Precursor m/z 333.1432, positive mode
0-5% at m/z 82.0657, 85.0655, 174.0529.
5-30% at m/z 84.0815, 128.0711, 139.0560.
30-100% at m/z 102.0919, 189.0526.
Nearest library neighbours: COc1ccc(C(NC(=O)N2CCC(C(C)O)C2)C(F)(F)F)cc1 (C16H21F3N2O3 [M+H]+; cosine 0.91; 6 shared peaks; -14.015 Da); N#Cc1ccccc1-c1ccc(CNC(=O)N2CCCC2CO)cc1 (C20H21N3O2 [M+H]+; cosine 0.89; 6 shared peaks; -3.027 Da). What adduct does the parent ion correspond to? [M+H]+. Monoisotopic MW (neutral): 332.1348. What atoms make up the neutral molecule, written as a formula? C15H19F3N2O3. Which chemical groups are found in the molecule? alcohol; methoxy; urea; benzene ring; pyrrolidine; trifluoromethyl. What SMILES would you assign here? COc1ccc(C(NC(=O)N2CCCC2CO)C(F)(F)F)cc1. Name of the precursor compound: 2-(hydroxymethyl)-N-[2,2,2-trifluoro-1-(4-methoxyphenyl)ethyl]pyrrolidine-1-carboxamide. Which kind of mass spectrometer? Bruker timsTOF Pro 2. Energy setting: 40 eV.
